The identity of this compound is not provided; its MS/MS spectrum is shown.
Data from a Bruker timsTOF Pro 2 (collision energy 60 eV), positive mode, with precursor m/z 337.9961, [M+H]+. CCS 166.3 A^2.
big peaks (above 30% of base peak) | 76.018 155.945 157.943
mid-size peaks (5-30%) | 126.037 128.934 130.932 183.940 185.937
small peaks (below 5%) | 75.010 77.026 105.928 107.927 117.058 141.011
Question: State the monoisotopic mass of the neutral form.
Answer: 336.9884
Question: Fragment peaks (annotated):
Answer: 183.940 C6H3BrNO+; 155.945 C5H3BrN+; 77.026 C5H3N+; 76.018 C5H2N+; 75.010 C5HN+
Question: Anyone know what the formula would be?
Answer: C13H12BrN3OS
Question: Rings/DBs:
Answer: 9
Question: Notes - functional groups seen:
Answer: amide, pyridine, thiazole, aryl bromide
Question: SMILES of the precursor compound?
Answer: Cc1csc(N(C(=O)c2cncc(Br)c2)C2CC2)n1
